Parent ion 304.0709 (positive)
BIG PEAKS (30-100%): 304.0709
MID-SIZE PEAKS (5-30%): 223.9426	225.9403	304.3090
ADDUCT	[M+Na]+
FORMULA	C14H16ClNO3
INSTRUMENT	Orbitrap ID-X
COLLISION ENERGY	NCE 20%
